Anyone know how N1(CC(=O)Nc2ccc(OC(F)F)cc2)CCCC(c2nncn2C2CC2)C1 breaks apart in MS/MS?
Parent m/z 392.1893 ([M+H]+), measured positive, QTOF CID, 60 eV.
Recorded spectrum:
94.065 | 4 "C6H8N+"; 96.081 | 28 "C6H10N+"; 120.056 | 5; 122.067 | 10; 134.072 | 6; 136.088 | 100; 149.083 | 5; 162.103 | 60; 164.108 | 9; 172.058 | 29 "C8H8F2NO+"; 205.146 | 10
